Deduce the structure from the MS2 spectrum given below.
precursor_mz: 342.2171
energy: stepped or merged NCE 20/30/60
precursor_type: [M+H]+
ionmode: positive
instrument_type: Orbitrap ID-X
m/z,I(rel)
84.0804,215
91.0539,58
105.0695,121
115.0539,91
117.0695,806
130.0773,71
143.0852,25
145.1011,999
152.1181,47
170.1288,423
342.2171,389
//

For [M+H]+ the neutral molecule weighs 342.2171 - 1.0073 = 341.2098.
Got 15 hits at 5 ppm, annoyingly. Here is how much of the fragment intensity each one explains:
C15H28ClN7 +1.0 ppm, 81%
C20H27N3O2 -1.5 ppm, 85%
C13H24FN9O +3.0 ppm, 85%
C13H27N9S -3.5 ppm, 85%
C17H28FN3O3 -4.8 ppm, 81%
Coverage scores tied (C20H27N3O2, C13H27N9S); formula set to C20H27N3O2 (-1.5 ppm, RDBE 9).
MS2 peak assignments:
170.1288 C8H16N3O+, loss of C12H12O
145.1011 C11H13+, loss of C9H15N3O2
130.0773 C10H10+, loss of C10H18N3O2
117.0695 C9H9+, loss of C11H19N3O2
115.0539 C9H7+, loss of C11H21N3O2
105.0695 C8H9+, loss of C12H19N3O2
84.0804 C5H10N+, loss of C15H18N2O2; tetrahydropyridinium (piperidine type)
Structure: C1(=O)NCCN1C1CCCN(C(=O)C2(c3ccccc3C)CCC2)C1 (C20H27N3O2).
